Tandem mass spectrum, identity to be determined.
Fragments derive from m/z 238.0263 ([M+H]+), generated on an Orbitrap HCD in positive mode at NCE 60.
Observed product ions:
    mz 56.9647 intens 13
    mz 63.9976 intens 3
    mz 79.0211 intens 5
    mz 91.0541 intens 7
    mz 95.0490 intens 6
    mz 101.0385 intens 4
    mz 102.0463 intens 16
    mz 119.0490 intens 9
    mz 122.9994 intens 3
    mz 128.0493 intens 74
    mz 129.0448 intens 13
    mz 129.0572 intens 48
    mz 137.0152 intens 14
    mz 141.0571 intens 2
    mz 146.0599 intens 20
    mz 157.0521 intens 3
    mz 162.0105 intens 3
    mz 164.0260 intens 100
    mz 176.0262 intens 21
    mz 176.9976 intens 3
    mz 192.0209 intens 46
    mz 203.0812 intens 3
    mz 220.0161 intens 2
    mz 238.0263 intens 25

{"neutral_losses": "CH2O2 (formic acid (or H2O + CO)) to 192.0209", "formula": "C11H8ClNO3", "groups": "carboxylic acid, benzene ring, pyridine, aryl chloride", "smiles": "Cn1cc(C(=O)O)c(=O)c2cc(Cl)ccc21"}
